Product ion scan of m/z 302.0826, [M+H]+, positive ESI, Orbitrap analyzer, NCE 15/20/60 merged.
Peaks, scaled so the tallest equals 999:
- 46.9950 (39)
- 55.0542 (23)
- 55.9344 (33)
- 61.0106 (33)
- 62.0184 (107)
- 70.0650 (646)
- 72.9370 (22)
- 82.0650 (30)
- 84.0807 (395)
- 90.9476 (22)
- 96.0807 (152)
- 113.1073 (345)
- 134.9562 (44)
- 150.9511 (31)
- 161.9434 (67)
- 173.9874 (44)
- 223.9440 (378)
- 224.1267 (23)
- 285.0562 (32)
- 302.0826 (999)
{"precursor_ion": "C13H18Cl2N3O+", "formula": "C13H17Cl2N3O", "smiles": "NCC1CCN(CC(=O)Nc2cc(Cl)ccc2Cl)C1"}
